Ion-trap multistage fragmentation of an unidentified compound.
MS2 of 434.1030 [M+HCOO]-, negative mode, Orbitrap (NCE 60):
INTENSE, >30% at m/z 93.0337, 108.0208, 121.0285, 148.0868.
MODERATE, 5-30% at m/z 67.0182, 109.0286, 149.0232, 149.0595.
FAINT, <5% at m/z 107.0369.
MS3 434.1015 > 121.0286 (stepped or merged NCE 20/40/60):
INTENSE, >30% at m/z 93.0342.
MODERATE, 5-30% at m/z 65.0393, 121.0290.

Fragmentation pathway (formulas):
C19H20N3O7S- -(C12H15N3O5S)-> C7H5O2-
FORMULA	C18H19N3O5S
SMILES	CC1Oc2ccccc2OC1C(=O)Nc1ccc2c(c1)N(C)S(=O)(=O)N2C
